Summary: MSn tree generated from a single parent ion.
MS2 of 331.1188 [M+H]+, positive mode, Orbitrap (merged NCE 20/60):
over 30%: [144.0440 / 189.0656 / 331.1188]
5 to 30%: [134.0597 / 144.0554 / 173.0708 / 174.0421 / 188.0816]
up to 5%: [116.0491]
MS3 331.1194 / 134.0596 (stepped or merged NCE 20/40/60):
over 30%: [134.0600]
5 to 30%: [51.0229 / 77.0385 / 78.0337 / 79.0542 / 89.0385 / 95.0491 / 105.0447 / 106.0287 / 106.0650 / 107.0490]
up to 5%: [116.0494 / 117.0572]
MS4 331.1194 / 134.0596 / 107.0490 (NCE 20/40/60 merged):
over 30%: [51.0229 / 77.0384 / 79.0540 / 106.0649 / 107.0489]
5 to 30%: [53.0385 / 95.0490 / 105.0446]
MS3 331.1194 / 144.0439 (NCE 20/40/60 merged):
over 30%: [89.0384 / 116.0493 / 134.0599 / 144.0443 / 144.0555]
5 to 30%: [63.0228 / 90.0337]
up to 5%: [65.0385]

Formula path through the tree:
C19H15N4O2+, minus C11H7N3O gives C8H8NO+, minus CHN gives C7H7O+
C19H15N4O2+, minus C10H9N3O gives C9H6NO+
formula	C19H14N4O2
smiles	CCc1nc2cc(-c3noc(-c4cccc5[nH]ccc45)n3)ccc2o1
name	2-ethyl-5-[5-(1H-indol-4-yl)-1,2,4-oxadiazol-3-yl]-1,3-benzoxazole
